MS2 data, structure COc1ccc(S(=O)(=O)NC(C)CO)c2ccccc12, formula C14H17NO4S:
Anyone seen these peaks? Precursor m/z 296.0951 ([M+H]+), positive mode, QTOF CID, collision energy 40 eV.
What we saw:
[72.0444,3] [114.0469,11]
[127.0549,29] [128.0643,22]
[142.0421,34] [145.0657,31]
[157.0653,100] [173.0602,80]
